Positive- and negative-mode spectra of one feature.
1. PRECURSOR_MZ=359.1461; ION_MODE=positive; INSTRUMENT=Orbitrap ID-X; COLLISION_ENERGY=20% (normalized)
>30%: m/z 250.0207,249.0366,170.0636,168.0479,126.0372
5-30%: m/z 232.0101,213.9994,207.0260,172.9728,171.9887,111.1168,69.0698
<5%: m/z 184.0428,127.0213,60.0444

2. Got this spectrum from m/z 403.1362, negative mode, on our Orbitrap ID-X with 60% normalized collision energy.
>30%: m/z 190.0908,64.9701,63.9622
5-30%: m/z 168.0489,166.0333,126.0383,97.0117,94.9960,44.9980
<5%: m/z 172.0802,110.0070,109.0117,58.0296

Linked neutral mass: 358.1388 from 359.1461 as [M+H]+, 358.1380 from 403.1362 as [M+HCOO]-
1. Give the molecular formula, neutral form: C16H26N2O3S2
2. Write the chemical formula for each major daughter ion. from the [M+H]+ precursor, 170.0636 C8H12NOS+; 168.0479 C8H10NOS+; 126.0372 C6H8NS+; 111.1168 C8H15+; 69.0698 C5H9+
3. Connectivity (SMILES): CC(=O)NCCc1ccc(S(=O)(=O)NC2CCCCCCC2)s1
